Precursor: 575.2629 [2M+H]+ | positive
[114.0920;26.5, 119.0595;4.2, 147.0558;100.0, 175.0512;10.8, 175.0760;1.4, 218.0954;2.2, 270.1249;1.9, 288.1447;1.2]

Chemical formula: C15H17N3O3
Fragment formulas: 175.0512 C9H7N2O2+; 147.0558 C8H7N2O+; 114.0920 C6H12NO+
Best-matching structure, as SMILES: O=C(Cn1c(=O)[nH]c2ccccc21)N1CCOCC12CC2
Instrument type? Bruker timsTOF Pro 2
Which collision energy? 60 eV
Collision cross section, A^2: 234.7
